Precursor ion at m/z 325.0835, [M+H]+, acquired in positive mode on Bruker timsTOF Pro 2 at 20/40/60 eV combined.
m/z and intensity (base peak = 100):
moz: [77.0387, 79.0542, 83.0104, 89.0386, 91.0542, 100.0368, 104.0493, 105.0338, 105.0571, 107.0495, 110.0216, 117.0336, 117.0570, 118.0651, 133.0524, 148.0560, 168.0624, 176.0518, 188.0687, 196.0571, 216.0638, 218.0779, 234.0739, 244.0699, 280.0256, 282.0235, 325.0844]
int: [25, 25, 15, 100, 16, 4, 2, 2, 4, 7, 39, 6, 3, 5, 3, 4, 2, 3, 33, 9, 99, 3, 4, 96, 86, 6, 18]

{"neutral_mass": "324.0755", "precursor_ion": "C12H16F3N2O3S+", "fragments": "280.0256 C10H9F3NO3S+; 216.0638 C10H9F3NO+; 188.0687 C9H9F3N+; 110.0216 C3H3F3N+; 91.0542 C7H7+; 89.0386 C7H5+; 79.0542 C6H7+; 77.0387 C6H5+", "neutral_losses": "C2H7N (dimethylamine or ethylamine) to 280.0256", "diagnostic_ions": "91.0542 = benzyl/tropylium, 77.0387 = phenyl", "formula": "C12H15F3N2O3S", "rdbe": "5", "groups": "amide; sulfonamide; benzene ring; trifluoromethyl", "smiles": "N(CC)S(=O)(=O)c1ccc(CC(=O)NCC(F)(F)F)cc1"}
